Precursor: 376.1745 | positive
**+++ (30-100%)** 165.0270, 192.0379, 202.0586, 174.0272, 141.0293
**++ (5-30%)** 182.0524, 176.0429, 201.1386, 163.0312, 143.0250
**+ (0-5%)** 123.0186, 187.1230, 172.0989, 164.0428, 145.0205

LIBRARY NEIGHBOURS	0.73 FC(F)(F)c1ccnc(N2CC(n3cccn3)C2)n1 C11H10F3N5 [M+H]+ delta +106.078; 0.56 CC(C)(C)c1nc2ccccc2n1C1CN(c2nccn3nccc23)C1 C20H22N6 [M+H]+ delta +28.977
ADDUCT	[M+H]+
NEUTRAL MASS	375.1671
FORMULA	C19H20F3N5
PRECURSOR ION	C19H21F3N5+
FRAGMENTS	202.0586 C8H7F3N3+, 201.1386 C13H17N2+, 182.0524 C8H6F2N3+, 176.0429 C6H5F3N3+, 174.0272 C6H3F3N3+
SMILES	CC(C)(C)c1nc2ccccc2n1C1CN(c2nccc(C(F)(F)F)n2)C1
INSTRUMENT	Orbitrap ID-X
COLLISION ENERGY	60% (normalized)
